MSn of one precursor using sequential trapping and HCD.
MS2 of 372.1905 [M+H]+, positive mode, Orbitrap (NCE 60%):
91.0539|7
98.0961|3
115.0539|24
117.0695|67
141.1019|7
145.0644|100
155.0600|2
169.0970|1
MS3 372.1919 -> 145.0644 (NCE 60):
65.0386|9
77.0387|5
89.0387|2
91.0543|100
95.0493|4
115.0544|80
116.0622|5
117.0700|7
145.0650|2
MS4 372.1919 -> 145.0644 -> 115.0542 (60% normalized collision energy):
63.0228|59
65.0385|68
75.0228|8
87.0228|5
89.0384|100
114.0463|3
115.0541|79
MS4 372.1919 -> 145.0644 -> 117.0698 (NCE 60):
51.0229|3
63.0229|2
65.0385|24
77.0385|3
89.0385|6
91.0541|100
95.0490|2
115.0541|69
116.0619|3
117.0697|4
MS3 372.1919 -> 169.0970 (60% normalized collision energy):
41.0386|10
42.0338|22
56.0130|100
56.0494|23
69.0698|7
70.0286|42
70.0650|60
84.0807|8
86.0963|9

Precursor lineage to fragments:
C20H26N3O4+ -(C10H17N3O3)-> C10H9O+ -(CH2O)-> C9H7+
C20H26N3O4+ -(C10H17N3O3)-> C10H9O+ -(CO)-> C9H9+
C20H26N3O4+ -(C12H13NO2)-> C8H13N2O2+
- Based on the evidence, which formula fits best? C20H25N3O4
- What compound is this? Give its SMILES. CCC1(CC)NC(=O)N(CC(=O)N(C)C(C)c2cc3ccccc3o2)C1=O
